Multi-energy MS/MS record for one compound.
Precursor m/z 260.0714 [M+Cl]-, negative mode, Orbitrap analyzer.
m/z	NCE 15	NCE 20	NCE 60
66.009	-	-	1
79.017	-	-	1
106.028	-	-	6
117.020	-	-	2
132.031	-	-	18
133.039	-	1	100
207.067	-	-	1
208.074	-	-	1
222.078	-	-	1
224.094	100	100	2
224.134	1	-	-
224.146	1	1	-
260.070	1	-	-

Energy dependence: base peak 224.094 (C12H10N5-) at low CE -> 133.039 (C5H3N5-) at high CE.
Candidate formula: C12H11N5. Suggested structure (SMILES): c1ccc(CNc2ncnc3nc[nH]c23)cc1. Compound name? 6-Benzylaminopurine.
